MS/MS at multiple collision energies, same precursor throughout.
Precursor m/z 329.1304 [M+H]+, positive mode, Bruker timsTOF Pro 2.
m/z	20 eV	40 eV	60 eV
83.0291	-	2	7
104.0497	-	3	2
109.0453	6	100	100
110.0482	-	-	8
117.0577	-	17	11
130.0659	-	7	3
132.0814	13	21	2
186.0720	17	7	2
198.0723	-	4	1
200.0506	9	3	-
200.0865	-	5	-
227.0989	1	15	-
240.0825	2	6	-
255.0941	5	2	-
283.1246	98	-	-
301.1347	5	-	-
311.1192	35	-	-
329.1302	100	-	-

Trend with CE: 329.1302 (C18H18FN2O3+) dominant early, 109.0453 (C7H6F+) dominant late.
Question: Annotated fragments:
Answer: 311.1192 C18H16FN2O2+, 283.1246 C17H16FN2O+, 227.0989 C14H12FN2+, 186.0720 C12H9FN+, 117.0577 C8H7N+, 109.0453 C7H6F+
Question: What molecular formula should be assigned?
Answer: C18H17FN2O3
Question: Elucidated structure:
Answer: O=C(O)c1cc(C(=O)N(Cc2ccccc2F)C2CCC2)ccn1
